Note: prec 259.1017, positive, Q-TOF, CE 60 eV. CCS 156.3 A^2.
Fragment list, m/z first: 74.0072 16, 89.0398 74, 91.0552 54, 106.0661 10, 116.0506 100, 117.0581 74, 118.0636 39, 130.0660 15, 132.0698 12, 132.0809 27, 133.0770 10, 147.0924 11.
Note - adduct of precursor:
[M+H]+
So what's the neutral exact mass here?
258.0939
Looking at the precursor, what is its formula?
C13H15N4S+
Interpreted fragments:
91.0552 C7H7+; 89.0398 C7H5+
Give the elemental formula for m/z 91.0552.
C7H7+
Which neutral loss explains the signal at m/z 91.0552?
C6H8N4S
Which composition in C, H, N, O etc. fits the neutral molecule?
C13H14N4S
What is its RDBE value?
9
Groups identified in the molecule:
nitrile, thioether, benzene ring
Candidate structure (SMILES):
Cc1ccccc1-c1nnc(SCCC#N)n1C
